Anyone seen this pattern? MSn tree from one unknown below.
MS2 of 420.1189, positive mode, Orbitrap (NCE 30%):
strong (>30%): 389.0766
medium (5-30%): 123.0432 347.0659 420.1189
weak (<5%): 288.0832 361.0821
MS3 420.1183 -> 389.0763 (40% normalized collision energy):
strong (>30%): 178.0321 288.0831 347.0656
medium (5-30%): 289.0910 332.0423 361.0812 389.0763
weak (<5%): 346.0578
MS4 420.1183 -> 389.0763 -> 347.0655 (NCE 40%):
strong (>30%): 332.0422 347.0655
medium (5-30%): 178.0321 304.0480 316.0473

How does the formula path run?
C20H20F2N3O3S+ -(CH5N)-> C19H15F2N2O3S+ -(C2H2O)-> C17H13F2N2O2S+
How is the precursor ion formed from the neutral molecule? [M+H]+. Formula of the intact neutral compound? C20H19F2N3O3S. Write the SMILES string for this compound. CNC(=O)CSc1ncc(-c2ccc(OC)cc2)n1-c1ccc(OC(F)F)cc1.
